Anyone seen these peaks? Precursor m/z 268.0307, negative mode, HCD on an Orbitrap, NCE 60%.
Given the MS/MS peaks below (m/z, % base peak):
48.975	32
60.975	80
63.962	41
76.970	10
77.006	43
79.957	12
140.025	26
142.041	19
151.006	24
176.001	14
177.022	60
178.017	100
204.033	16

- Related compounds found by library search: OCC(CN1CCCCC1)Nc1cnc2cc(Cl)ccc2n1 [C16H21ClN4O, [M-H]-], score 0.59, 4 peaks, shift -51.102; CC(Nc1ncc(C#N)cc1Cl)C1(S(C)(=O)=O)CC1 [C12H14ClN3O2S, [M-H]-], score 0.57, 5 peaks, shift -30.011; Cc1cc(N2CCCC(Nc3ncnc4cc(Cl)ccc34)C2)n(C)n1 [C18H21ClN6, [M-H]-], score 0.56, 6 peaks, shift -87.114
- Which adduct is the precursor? [M-H]-
- Give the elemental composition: C11H12ClN3OS
- Formula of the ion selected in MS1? C11H11ClN3OS-
- Fragment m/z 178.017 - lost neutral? C3H6OS
- Double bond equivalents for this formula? 7
- Which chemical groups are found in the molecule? pyridine; aryl chloride
- Any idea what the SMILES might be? C[S+]([O-])CCNc1ccc2cc(Cl)cnc2n1
